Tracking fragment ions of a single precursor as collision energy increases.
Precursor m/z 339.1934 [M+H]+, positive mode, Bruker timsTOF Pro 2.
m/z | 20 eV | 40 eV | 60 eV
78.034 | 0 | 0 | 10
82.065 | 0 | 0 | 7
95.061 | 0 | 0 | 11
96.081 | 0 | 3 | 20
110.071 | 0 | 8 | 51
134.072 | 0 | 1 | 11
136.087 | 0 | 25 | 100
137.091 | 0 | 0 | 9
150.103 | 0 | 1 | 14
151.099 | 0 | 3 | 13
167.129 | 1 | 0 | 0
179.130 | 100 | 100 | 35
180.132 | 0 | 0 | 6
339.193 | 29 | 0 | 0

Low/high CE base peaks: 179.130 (C9H15N4+) / 136.087 (C7H10N3+).
1. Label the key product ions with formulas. 179.130 C9H15N4+, 151.099 C7H11N4+, 150.103 C8H12N3+, 136.087 C7H10N3+, 134.072 C7H8N3+, 110.071 C5H8N3+, 96.081 C6H10N+, 95.061 C5H7N2+
2. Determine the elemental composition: C18H22N6O
3. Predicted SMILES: c1ccccc1-c1noc(CCN2CCCC(c3n[nH]c(C)n3)C2)n1
